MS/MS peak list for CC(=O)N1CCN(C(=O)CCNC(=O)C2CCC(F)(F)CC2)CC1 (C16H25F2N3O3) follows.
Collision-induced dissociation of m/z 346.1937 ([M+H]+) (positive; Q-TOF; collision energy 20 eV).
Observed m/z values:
87.0926 : 4 (C4H11N2+)
129.1027 : 78 (C6H13N2O+)
156.0823 : 3 (C8H11FNO+)
176.0884 : 6 (C8H12F2NO+)
183.1133 : 20 (C9H15N2O2+)
198.0930 : 17 (C10H13FNO2+)
200.1400 : 9 (C9H18N3O2+)
218.0993 : 100 (C10H14F2NO2+)
326.1878 : 35 (C16H25FN3O3+)
346.1943 : 70 (C16H26F2N3O3+)
CCS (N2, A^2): 186.1
